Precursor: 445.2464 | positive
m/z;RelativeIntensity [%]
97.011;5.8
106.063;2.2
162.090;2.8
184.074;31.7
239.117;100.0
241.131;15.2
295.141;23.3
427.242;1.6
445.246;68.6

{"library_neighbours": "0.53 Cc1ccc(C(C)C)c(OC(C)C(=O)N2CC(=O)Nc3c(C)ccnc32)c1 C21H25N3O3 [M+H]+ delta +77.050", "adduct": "[M+Na]+", "formula": "C26H34N2O3", "smiles": "CC(Oc1cccc(C(C)(C)C)c1)C(=O)N1CCC(C(=O)NCc2ccccc2)CC1", "name": "N-benzyl-1-[2-(3-tert-butylphenoxy)propanoyl]piperidine-4-carboxamide", "instrument": "Bruker timsTOF Pro 2", "collision_energy": "40 eV", "ccs": "201.7"}
